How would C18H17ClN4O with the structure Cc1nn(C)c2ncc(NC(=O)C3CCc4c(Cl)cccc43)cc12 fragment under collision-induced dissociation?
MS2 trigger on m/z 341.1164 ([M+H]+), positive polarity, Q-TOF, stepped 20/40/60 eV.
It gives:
341.117|1.000 (C18H18ClN4O+), 189.078|0.221 (C9H9N4O+), 151.031|0.191 (C9H8Cl+), 163.098|0.145 (C8H11N4+), 162.090|0.125 (C10H12NO+), 116.062|0.101 (C9H8+), 115.055|0.094 (C9H7+), 147.068|0.047
